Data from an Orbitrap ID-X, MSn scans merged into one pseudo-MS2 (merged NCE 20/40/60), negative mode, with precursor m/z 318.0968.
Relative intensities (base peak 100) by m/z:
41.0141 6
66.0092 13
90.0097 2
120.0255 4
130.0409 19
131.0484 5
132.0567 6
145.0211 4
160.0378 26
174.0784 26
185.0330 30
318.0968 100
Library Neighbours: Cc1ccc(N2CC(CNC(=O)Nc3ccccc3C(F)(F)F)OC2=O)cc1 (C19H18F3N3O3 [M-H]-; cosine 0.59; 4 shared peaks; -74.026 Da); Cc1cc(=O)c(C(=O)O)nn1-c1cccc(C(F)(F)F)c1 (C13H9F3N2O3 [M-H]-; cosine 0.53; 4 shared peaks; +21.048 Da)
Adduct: [M-H]-
Neutral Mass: 319.1045
Candidate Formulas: C8H20F2N5O2PS (-0.8 ppm), C15H12F3N5 (-1.3 ppm), C14H16F3NO4 (+2.9 ppm), C16H17NO6 (-4.7 ppm); 26 CHNOPSFCl formulas within 5 ppm
Formula: C15H12F3N5
Fragments: 174.0784 C8H8N5-, 160.0378 C7H5F3N-, 131.0484 C7H5N3-, 130.0409 C7H4N3-, 120.0255 C7H3FN-
Smiles: FC(F)(F)c1cccc(Nc2c3c(nc4ncnn24)CCC3)c1
Name: N-(3-(trifluoromethyl)phenyl)-6,7-dihydro-5H-cyclopenta(d)(1,2,4)triazolo(1,5-a)pyrimidin-8-amine
